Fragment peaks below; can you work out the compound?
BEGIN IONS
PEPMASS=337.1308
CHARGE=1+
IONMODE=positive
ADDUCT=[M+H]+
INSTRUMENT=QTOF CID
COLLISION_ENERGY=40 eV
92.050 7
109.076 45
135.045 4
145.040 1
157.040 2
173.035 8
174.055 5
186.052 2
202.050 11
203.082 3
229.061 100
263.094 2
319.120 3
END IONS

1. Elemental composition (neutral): C18H16N4O3
2. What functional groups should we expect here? amide, benzene ring, pyridine, pyrazole
3. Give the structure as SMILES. Cc1cccc(NC(=O)c2c[nH]nc2-c2ccc3c(c2)OCCO3)n1
